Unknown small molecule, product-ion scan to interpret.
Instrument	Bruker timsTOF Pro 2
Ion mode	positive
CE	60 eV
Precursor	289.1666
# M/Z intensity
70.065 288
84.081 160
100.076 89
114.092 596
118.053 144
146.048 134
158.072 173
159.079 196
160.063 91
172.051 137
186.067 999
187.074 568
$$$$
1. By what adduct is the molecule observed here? [M+H]+
2. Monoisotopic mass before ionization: 288.1586
3. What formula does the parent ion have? C15H21N4O2+
4. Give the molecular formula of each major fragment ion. 186.067 C10H8N3O+; 114.092 C6H12NO+; 70.065 C4H8N+
5. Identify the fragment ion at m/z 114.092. C6H12NO+
6. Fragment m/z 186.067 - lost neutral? C5H13NO
7. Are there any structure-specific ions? 100.076 = methylene-morpholinium
8. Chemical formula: C15H20N4O2
9. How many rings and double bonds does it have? 8
10. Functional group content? methoxy; tertiary amine; aniline nitrogen; benzene ring; morpholine; pyrimidine
11. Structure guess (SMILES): COc1cccc2ncnc(NCCN3CCOCC3)c12
12. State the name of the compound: 5-methoxy-N-[2-(morpholin-4-yl)ethyl]quinazolin-4-amine
